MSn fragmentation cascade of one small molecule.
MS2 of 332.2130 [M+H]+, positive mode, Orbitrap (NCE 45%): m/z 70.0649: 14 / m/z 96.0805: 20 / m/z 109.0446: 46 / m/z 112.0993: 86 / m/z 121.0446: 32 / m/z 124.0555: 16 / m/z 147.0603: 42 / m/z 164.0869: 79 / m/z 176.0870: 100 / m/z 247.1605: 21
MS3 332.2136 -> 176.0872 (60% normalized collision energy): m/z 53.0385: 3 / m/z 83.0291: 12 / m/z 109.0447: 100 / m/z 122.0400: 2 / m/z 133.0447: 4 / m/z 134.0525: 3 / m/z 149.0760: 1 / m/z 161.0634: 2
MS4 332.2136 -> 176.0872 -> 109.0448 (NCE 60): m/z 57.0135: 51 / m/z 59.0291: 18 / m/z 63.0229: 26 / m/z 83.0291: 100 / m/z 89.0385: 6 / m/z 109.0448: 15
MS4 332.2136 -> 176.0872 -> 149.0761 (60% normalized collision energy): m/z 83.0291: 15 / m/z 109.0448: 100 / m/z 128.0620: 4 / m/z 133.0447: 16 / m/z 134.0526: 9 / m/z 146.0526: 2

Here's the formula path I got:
C19H27FN3O+ -(C8H16N2O)-> C11H11FN+ -(C4H5N)-> C7H6F+
C19H27FN3O+ -(C8H16N2O)-> C11H11FN+ -(CHN)-> C10H10F+
- Formula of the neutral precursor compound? C19H26FN3O
- Structure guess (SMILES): O=C(NC1CC1)C(c1ccc(F)cc1)N1CCC(N2CCCC2)C1
